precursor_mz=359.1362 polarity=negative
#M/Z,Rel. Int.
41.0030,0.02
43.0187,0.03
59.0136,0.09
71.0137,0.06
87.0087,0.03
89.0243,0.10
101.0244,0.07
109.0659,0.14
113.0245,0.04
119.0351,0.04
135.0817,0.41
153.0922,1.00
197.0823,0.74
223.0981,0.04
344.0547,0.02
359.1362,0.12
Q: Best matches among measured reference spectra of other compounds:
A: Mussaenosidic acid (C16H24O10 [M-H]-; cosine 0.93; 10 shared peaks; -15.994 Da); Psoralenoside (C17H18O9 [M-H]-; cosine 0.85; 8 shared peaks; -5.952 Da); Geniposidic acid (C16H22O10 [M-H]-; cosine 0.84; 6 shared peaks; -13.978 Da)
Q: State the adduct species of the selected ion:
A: [M-H]-
Q: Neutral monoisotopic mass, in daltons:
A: 360.1420
Q: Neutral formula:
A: C16H24O9
Q: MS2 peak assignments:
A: 197.0823 C10H13O4-; 153.0922 C9H13O2-; 135.0817 C9H11O-; 109.0659 C7H9O-; 101.0244 C4H5O3-; 89.0243 C3H5O3-; 71.0137 C3H3O2-; 59.0136 C2H3O2-
Q: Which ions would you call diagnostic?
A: 113.0245 = hexuronic-acid or hexose ring fragment, 59.0136 = acetate or sugar cross-ring ion
Q: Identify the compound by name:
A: 8-Epideoxyloganic acid
Q: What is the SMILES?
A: CC1CCC2C(C(=O)O)=COC(OC3OC(CO)C(O)C(O)C3O)C12
Q: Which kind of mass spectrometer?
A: Orbitrap ID-X
Q: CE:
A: NCE 30
